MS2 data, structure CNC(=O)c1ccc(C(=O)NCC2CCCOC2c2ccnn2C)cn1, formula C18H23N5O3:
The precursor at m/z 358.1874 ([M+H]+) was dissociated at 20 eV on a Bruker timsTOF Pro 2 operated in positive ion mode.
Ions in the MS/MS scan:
  358.188 [100]
  179.119 [49]
  167.118 [61]
  163.051 [5]
  97.066 [4]
CCS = 181.4
